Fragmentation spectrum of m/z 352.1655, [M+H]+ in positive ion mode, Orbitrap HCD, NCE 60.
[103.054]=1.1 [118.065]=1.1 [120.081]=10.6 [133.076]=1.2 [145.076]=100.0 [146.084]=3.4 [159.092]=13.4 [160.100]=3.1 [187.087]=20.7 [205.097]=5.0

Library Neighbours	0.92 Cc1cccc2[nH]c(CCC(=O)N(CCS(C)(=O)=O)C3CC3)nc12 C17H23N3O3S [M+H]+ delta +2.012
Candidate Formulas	C20H21N3O3 (-0.2 ppm), C10H19F2N9O3 (+0.9 ppm), C15H22ClN7O (+2.2 ppm), C14H27Cl2N5O (-3.0 ppm); 27 CHNOPSFCl formulas within 5 ppm
Formula	C20H21N3O3
Precursor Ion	C20H22N3O3+
Fragments	187.087 C11H11N2O+, 159.092 C10H11N2+, 145.076 C9H9N2+
Diagnostic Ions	120.081 = phenylalanine immonium
Rdbe	12
Smiles	Cn1cnc2cc(CCC(=O)NC(Cc3ccccc3)C(=O)O)ccc21
